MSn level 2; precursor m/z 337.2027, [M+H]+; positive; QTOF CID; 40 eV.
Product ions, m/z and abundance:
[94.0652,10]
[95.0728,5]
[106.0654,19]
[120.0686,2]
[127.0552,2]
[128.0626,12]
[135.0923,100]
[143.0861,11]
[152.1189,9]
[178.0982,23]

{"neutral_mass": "336.1950", "fragments": "178.0982 C9H12N3O+, 143.0861 C11H11+, 135.0923 C8H11N2+, 128.0626 C10H8+, 106.0654 C7H8N+", "formula": "C20H24N4O", "name": "3-({1H,1aH,6H,6aH-cyclopropa[a]inden-1-yl}methyl)-1-{[6-(dimethylamino)pyridin-2-yl]methyl}urea", "smiles": "CN(C)c1cccc(CNC(=O)NCC2C3Cc4ccccc4C23)n1"}
